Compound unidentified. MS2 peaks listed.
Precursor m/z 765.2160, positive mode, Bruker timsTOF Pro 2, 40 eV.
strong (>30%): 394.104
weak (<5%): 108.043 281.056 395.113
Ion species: [2M+Na]+. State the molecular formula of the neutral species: C17H22ClNO6. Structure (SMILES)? CCCOc1c(Cl)cc(C(=O)N2CCOCC2C(=O)O)cc1OCC.
